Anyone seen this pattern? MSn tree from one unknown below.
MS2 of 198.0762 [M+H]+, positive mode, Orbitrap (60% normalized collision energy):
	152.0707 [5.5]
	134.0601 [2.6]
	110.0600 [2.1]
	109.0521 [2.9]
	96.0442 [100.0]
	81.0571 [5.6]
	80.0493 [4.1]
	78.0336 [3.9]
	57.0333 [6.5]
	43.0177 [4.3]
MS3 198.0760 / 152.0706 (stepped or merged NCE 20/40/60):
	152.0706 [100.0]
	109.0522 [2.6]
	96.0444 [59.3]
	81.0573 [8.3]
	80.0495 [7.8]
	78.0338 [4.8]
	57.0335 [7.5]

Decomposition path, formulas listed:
C9H12NO4+, minus CH2O2 gives C8H10NO2+
State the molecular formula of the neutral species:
C9H11NO4
Resolved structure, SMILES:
CC(O)(Cn1ccccc1=O)C(=O)O
